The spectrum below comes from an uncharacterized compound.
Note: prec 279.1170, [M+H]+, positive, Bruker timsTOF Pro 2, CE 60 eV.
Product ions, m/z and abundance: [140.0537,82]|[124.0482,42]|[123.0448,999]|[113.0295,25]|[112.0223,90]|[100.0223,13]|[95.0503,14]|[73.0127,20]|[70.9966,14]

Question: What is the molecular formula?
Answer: C14H18N2O2S
Question: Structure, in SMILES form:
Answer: CCC(NC(=O)c1c(C)coc1C)c1nc(C)cs1
Question: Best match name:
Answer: 2,4-dimethyl-N-[1-(4-methyl-1,3-thiazol-2-yl)propyl]furan-3-carboxamide
